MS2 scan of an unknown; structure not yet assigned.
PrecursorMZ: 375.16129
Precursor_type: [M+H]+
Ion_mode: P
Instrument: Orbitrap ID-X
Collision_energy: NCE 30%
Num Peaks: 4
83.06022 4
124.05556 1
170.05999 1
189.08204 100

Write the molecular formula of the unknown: C22H19FN4O. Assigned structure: c1ccc(F)c(C(NC(=O)C2CC2c2ccc(C#N)cc2)c2nccn2C)c1.
